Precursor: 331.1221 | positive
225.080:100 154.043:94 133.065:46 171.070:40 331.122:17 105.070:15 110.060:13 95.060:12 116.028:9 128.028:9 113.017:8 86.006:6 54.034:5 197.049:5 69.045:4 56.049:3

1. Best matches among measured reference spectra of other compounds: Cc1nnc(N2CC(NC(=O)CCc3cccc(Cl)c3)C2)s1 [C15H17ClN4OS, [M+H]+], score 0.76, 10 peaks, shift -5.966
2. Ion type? [M+H]+
3. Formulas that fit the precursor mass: C16H18N4O2S (-0.7 ppm), C11H19ClN8S (+1.9 ppm), C11H21F3N4S2 (-3.5 ppm); 31 CHNOPSFCl formulas within 5 ppm
4. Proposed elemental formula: C16H18N4O2S
5. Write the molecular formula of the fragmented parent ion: C16H19N4O2S+
6. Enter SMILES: Cc1nnc(N2CC(NC(=O)C3CCc4ccccc4O3)C2)s1
7. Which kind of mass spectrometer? Orbitrap ID-X
8. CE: NCE 45%
